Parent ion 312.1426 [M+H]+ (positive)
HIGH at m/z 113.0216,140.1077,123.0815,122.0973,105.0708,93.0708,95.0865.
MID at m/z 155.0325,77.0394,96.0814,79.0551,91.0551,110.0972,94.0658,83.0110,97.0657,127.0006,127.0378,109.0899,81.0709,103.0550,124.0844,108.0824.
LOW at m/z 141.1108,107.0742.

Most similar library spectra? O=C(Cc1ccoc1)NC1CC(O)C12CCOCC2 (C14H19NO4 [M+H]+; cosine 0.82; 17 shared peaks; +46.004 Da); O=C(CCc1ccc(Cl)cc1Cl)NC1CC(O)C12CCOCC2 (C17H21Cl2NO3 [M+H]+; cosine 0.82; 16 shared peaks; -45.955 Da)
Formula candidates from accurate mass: C10H22ClN5O4 (-2.3 ppm), C13H20F3NO4 (+2.8 ppm), C9H22FN7S2 (-2.9 ppm), C19H21NOS (+3.0 ppm), C16H17N5O2 (-9.3 ppm); 27 CHNOPSFCl formulas within 10 ppm
Candidate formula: C13H20F3NO4
Annotate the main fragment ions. 155.0325 C5H6F3O2+, 140.1077 C8H14NO+, 113.0216 C3H4F3O+, 95.0865 C7H11+, 77.0394 C3H6FO+
Which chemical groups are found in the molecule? amide, alcohol, trifluoromethyl
Output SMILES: O=C(CCOCC(F)(F)F)NC1CC(O)C12CCOCC2
Instrument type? Bruker timsTOF Pro 2
Energy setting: 40 eV
Collision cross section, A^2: 160.9
